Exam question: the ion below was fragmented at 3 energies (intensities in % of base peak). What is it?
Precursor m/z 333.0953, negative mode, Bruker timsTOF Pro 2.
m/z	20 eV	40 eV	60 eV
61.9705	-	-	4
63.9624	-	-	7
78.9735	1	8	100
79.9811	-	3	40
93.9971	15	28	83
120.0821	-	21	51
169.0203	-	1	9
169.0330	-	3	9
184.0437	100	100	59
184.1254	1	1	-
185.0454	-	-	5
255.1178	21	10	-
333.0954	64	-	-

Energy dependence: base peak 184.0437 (C8H10NO2S-) at low CE -> 78.9735 (HNO2S-) at high CE.
Adduct	[M-H]-
Fragments	255.1178 C12H19N2O2S-, 184.0437 C8H10NO2S-, 93.9971 CH4NO2S-, 79.9811 H2NO2S-, 78.9735 HNO2S-
Formula	C13H22N2O4S2
Name	N-[1-(4-ethylbenzenesulfonamido)-2-methylpropan-2-yl]methanesulfonamide
Smiles	CCc1ccc(S(=O)(=O)NCC(C)(C)NS(C)(=O)=O)cc1
